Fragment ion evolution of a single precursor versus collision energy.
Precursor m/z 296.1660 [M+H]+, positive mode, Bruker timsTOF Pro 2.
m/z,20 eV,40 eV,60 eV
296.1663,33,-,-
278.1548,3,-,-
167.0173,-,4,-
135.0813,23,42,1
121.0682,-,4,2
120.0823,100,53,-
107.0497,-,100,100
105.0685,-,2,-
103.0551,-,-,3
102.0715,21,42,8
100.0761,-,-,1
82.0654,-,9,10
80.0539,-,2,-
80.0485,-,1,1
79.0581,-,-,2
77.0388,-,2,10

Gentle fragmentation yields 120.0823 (C5H11FNO+) as the main ion, while stronger fragmentation makes 107.0497 (C7H7O+) the main ion.
Q: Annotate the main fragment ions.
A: 120.0823 C5H11FNO+; 107.0497 C7H7O+; 102.0715 C5H9FN+; 82.0654 C5H8N+; 77.0388 C6H5+
Q: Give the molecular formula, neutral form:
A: C16H22FNO3
Q: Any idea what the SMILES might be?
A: CCOc1ccc(CCC(=O)N2CC(F)CC2CO)cc1
Q: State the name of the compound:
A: 3-(4-ethoxyphenyl)-1-[(2S,4S)-4-fluoro-2-(hydroxymethyl)pyrrolidin-1-yl]propan-1-one
